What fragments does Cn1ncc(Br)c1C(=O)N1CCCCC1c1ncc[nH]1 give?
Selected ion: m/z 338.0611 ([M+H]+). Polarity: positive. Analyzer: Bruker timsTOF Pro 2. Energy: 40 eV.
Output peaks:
30-100%: 186.9505 [C5H4BrN2O+]
5-30%: 135.0921 [C8H11N2+] 84.0812 [C5H10N+] 107.0608 [C6H7N2+] 81.0452 [C4H5N2+] 178.0980 [C9H12N3O+]
0-5%: 133.0762 [C8H9N2+] 108.0682 [C6H8N2+] 120.0682 [C7H8N2+] 119.0607 [C7H7N2+] 338.0601 [C13H17BrN5O+]
Ion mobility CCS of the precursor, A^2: 166.1
